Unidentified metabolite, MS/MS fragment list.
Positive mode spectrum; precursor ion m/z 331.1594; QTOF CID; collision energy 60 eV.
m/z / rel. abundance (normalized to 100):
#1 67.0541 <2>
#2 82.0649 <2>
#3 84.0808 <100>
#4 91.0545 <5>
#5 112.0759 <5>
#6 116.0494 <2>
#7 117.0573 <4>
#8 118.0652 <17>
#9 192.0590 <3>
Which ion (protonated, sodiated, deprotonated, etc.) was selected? [M+H]+. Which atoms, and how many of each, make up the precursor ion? C17H23N4OS+. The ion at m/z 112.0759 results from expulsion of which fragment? C11H13N3S. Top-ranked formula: C17H22N4OS. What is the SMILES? CCn1c(SCN2CCCCC2=O)nnc1-c1ccc(C)cc1.
